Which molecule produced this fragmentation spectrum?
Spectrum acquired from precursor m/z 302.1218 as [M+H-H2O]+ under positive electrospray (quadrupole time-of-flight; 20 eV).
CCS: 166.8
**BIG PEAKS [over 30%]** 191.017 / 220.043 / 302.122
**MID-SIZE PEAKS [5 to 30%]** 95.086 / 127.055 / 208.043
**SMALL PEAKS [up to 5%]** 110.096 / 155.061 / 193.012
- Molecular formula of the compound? C17H21NO3S
- Structure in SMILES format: O=S(=O)(NCC1CCCC(O)C1)c1ccc2ccccc2c1
